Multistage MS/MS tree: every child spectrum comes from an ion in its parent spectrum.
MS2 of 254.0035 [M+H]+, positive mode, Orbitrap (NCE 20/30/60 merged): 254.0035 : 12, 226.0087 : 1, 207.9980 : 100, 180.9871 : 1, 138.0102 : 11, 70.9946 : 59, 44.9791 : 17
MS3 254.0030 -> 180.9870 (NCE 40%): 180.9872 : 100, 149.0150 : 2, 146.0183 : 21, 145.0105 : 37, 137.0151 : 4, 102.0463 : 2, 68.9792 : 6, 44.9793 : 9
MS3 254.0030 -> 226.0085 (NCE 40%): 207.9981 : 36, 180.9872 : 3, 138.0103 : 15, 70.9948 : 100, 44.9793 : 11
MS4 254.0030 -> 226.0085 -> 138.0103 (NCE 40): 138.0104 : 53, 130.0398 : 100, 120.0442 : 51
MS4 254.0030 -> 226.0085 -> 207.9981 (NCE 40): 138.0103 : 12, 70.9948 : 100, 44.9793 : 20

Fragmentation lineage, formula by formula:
C11H9ClNO2S+ -(CO)-> C10H9ClNOS+ -(H2O)-> C10H7ClNS+
Formula: C11H8ClNO2S
Smiles: O=C(O)Cc1csc(-c2ccccc2Cl)n1
